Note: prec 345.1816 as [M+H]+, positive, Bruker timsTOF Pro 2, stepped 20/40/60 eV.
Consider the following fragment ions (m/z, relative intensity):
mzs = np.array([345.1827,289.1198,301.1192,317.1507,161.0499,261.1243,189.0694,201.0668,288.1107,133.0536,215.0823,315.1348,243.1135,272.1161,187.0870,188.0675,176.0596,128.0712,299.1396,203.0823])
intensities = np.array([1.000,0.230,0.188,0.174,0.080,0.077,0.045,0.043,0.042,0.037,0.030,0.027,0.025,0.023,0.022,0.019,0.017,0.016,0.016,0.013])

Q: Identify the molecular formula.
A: C19H24N2O4
Q: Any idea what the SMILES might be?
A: CCOc1cc2nccc(N3CCC(C(=O)O)CC3)c2cc1OCC
